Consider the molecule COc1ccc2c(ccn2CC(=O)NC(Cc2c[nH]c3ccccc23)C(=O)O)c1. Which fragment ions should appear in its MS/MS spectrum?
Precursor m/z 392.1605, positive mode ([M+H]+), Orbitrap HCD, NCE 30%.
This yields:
(130.0651, 45) (160.0756, 100) (188.0706, 10) (215.0816, 5)
